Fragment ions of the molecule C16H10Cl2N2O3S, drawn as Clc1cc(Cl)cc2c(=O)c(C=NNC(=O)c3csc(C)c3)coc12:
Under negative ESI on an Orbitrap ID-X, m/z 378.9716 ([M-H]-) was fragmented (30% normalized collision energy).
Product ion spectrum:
No.;Product m/z;rel. int.;Ion
1;191.028;100;
2;350.977;26;C15H9Cl2N2O2S-
3;141.001;23;
4;254.973;17;C10H5Cl2N2O2-
5;226.978;14;C9H5Cl2N2O-
6;97.011;13;C5H5S-
7;237.946;9;C10H2Cl2NO2-
8;61.988;5;
9;160.956;3;
10;41.998;3;CNO-
